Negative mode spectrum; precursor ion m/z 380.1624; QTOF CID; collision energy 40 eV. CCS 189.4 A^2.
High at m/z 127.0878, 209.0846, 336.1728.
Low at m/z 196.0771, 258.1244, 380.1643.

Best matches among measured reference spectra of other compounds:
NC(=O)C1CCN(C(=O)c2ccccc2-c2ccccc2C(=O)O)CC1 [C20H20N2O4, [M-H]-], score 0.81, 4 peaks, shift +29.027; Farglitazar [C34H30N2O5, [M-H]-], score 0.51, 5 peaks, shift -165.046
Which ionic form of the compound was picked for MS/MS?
[M-H]-
Elemental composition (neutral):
C21H23N3O4
Assign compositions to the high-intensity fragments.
336.1728 C20H22N3O2-; 209.0846 C14H11NO-; 196.0771 C13H10NO-; 127.0878 C6H11N2O-
Functional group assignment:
carboxylic acid, amide, tertiary amine, benzene ring, piperidine
Can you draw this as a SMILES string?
NC(=O)C1CCCN(Cc2ccc(NC(=O)c3ccc(C(=O)O)cc3)cc2)C1
